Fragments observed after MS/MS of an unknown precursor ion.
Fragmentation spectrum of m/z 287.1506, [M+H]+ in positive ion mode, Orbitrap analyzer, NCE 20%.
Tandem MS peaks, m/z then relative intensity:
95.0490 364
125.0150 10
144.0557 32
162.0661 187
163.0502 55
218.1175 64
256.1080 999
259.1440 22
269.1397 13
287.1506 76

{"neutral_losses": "CH5N (methylamine) to 256.1080", "formula": "C15H18N4O2", "smiles": "CNC(=O)C1CCCC1NC(=O)c1ccc2[nH]ccc2n1"}
